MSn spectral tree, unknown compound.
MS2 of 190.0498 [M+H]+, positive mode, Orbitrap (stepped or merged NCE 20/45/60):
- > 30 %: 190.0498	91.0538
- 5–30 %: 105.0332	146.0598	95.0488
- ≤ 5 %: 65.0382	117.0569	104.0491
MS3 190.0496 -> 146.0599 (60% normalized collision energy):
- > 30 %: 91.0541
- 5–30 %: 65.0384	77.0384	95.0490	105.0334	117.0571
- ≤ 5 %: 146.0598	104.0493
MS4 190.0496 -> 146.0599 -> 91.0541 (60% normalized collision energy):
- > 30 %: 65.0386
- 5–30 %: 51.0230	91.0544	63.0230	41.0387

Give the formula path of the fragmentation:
C10H8NO3+ -(CO2)-> C9H8NO+ -(C2HNO)-> C7H7+
Identify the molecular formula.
C10H7NO3
Structure, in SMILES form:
O=C(O)c1cnc(-c2ccccc2)o1
Library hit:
2-phenyloxazole-5-carboxylic acid
